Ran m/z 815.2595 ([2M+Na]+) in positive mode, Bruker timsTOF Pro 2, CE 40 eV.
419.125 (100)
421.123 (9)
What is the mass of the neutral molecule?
396.1353
Best-fit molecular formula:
C21H21ClN4O2
